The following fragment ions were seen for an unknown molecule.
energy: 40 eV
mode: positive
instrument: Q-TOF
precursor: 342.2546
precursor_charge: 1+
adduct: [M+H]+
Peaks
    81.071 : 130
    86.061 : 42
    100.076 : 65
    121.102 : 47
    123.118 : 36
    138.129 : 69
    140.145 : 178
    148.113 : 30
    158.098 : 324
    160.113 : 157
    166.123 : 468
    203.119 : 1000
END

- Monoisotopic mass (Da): 341.2467
- What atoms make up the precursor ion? C21H32N3O+
- Deduce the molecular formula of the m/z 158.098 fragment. C11H12N+
- Mass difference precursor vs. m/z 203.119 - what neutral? C9H17N
- Which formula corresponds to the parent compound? C21H31N3O
- RDBE: 8
- SMILES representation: O=C(NCC1CCN(c2ccccc2)C1)N1CCCC1C1CCCC1
